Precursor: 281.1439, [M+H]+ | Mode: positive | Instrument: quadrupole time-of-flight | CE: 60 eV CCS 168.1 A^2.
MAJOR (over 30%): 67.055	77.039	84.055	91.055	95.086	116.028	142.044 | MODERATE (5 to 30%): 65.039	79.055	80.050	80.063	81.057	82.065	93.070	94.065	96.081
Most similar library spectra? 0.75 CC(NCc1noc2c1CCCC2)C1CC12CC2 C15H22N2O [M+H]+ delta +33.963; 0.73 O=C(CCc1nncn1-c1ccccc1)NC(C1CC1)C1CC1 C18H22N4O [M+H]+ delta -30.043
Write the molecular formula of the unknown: C13H20N4OS
Exercise: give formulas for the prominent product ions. 116.028 C3H6N3S+; 77.039 C6H5+; 67.055 C5H7+
What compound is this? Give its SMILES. C(NC(=O)C(C)Sc1nncn1C)C1(C2CC2)CC1
